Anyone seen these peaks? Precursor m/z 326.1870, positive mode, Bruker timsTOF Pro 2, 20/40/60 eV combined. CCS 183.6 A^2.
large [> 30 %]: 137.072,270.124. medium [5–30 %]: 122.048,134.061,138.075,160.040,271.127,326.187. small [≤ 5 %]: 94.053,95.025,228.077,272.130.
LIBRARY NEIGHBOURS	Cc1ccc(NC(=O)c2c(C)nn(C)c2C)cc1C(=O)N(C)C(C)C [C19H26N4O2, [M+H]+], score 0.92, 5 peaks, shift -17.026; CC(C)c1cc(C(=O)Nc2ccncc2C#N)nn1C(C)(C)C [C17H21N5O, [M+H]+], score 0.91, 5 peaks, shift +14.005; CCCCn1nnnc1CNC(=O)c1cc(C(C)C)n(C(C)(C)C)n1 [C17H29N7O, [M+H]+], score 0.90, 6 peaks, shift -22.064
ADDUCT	[M+H-NH3]+
FORMULA	C19H26N4O2
NEUTRAL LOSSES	C4H8 (butene) to 270.124
SMILES	Cc1cccc(NC(=O)c2cc(C(C)C)n(C(C)(C)C)n2)c1C(N)=O
